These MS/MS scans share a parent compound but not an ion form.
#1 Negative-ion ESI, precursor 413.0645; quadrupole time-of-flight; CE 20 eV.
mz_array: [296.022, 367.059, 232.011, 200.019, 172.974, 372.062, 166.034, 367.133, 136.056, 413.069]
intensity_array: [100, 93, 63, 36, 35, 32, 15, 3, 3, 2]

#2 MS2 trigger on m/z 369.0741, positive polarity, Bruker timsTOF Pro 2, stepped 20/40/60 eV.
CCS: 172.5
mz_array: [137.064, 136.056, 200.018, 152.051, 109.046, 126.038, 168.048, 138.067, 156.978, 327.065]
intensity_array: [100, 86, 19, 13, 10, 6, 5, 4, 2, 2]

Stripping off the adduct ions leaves 368.0663 from 413.0645 as [M+HCOO]-, 368.0668 from 369.0741 as [M+H]+.
Formula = C16H17FN2O3S2
Fragments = from the [M+H]+ precursor, 200.018 C8H7FNO2S+; 168.048 C8H10NOS+; 136.056 C8H7FN+; 109.046 C7H6F+
Smiles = S(=O)(=O)(c1ccc(CCNC(C)=O)s1)N1CCc2c(F)cccc21
